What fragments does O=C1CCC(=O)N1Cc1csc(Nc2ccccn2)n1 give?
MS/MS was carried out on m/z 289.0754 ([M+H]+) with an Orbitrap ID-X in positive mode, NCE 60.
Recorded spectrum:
30-100%:
190.0436 [C9H8N3S+]
5-30%:
44.9793, 70.9948, 86.0057 [C3H4NS+], 96.0442 [C5H6NO+], 105.0446, 112.0214, 119.0603, 120.0555, 146.0712, 149.0168 [C7H5N2S+], 150.0247 [C7H6N2S+], 157.0635, 163.0326
0-5%:
54.0338 [C3H4N+], 78.0338 [C5H4N+], 123.0552, 141.0658, 147.0553, 156.0557
